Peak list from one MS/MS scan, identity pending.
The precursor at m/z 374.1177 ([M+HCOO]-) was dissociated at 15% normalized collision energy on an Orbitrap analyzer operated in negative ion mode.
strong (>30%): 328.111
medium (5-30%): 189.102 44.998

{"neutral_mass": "329.1198", "fragments": "328.111 C17H18N3O2S-", "neutral_losses": "CH2O2 (formic acid from the adduct) to 328.111", "formula": "C17H19N3O2S", "groups": "amide, urea, benzene ring, thiophene", "smiles": "CC(=O)N1CCc2ccc(NC(=O)NCc3cccs3)cc2C1"}
